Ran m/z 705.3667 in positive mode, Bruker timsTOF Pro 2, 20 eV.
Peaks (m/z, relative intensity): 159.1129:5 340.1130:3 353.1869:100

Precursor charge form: [2M+H]+
Chemical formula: C21H24N2O3
Top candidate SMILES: NC(=O)CC1(O)CCCN(C(=O)Cc2ccc(-c3ccccc3)cc2)C1
What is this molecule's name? 2-[1-(2-{[1,1'-biphenyl]-4-yl}acetyl)-3-hydroxypiperidin-3-yl]acetamide
